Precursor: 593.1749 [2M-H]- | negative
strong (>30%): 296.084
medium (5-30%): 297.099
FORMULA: C16H12FN3O2
PRECURSOR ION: C32H23F2N6O4-
INSTRUMENT: Bruker timsTOF Pro 2
COLLISION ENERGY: 20 eV
CCS: 240.1
